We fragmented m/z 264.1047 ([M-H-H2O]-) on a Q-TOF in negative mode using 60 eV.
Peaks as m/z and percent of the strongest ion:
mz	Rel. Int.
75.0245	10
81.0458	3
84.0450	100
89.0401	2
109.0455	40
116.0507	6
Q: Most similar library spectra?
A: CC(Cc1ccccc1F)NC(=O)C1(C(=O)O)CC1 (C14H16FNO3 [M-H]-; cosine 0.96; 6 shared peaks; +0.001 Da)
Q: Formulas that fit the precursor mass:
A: C14H21NO3S (-5.9 ppm), C12H15F2N5O (-6.8 ppm), C14H19ClFN3 (-9.2 ppm); 24 CHNOPSFCl formulas within 10 ppm
Q: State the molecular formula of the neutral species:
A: C14H21NO3S
Q: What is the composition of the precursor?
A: C14H18NO2S-
Q: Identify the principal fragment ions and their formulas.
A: 84.0450 C4H6NO-; 75.0245 C6H3-
Q: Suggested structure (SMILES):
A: c1(CS(=O)(=O)N(C)CC2(O)CCCC2)ccccc1
